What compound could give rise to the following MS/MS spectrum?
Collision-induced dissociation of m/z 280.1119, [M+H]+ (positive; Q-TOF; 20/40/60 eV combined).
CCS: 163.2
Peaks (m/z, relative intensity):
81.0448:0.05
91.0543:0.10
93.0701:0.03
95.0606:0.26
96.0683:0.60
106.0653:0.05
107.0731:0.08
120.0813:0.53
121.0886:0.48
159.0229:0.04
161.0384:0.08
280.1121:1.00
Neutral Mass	279.1041
Precursor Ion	C13H18N3O2S+
Formula	C13H17N3O2S
Groups	aniline nitrogen, sulfonamide, benzene ring, pyrazole
Smiles	Cc1cccc(N(C)S(=O)(=O)c2c(C)n[nH]c2C)c1
Name	N,3,5-trimethyl-N-(3-methylphenyl)-1H-pyrazole-4-sulfonamide
